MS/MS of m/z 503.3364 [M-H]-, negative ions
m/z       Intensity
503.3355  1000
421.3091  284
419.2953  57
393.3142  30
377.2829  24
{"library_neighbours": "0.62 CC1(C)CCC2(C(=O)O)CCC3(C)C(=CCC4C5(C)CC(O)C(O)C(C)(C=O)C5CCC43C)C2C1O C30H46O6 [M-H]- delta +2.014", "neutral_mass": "504.3451", "formula": "C30H48O6", "fragments": "421.3091 C29H41O2-, 419.2953 C29H39O2-", "smiles": "CC1CCC2(C(=O)O)CCC3(C)C(=CCC4C5(C)C(O)C(O)C(O)C(C)(C)C5CCC43C)C2C1(C)O", "main_family": "Rosaceae", "instrument": "Orbitrap ID-X, MSn scans merged into one pseudo-MS2", "collision_energy": "NCE 20/40/60 merged"}
